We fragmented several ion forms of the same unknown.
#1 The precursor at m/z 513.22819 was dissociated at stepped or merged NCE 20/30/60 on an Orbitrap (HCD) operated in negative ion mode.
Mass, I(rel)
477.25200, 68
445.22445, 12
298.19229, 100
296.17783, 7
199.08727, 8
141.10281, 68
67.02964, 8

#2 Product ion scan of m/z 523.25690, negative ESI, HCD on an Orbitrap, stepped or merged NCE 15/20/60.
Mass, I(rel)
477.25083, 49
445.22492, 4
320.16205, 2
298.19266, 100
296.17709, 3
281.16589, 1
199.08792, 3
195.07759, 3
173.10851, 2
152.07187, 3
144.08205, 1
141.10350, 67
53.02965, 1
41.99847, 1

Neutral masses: 478.2588 from 513.22819 as [M+Cl]-, 478.2587 from 523.25690 as [M+HCOO]-.
Deduce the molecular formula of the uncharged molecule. C27H34N4O4. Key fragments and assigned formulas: from the [M+HCOO]- precursor, 477.25083 C27H33N4O4-; 445.22492 C26H29N4O3-; 298.19266 C18H24N3O-; 199.08792 C12H11N2O-; 141.10350 C7H13N2O-. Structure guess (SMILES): COC(=O)c1c(C)[nH]c(C(=O)N2CCC(CC(=O)NCCc3c[nH]c4ccc(C)cc34)CC2)c1C.
